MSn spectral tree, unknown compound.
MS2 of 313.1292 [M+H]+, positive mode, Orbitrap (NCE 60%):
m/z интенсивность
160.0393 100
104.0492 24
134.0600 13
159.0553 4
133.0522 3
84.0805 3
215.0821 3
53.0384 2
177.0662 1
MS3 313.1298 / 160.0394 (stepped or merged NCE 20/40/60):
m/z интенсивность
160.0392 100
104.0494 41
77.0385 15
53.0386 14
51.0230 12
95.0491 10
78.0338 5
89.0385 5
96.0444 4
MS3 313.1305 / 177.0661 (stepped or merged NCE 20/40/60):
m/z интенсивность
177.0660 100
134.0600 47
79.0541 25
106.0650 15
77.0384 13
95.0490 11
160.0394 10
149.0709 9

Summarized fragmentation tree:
C16H17N4O3+, minus C7H11N3O gives C9H6NO2+
C16H17N4O3+, minus C7H8N2O gives C9H9N2O2+
Q: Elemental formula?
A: C16H16N4O3
Q: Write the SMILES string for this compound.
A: Cc1ccc2oc(C(=O)N3CCCCC3c3ncon3)cc2n1
